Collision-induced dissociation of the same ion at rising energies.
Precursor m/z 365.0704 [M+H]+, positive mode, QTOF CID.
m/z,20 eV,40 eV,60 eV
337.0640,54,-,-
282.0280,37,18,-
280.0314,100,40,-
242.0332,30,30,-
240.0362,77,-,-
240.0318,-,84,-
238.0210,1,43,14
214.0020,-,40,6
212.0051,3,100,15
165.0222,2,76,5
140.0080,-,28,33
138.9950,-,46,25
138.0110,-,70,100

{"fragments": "280.0314 C12H11ClN3OS+; 240.0362 C10H11ClN3S+; 238.0210 C10H9ClN3S+; 212.0051 C8H7ClN3S+; 165.0222 C6H5N4S+", "formula": "C13H13ClN8OS", "smiles": "CCn1c(SCC(=O)Nc2nnn[nH]2)nnc1-c1cccc(Cl)c1"}
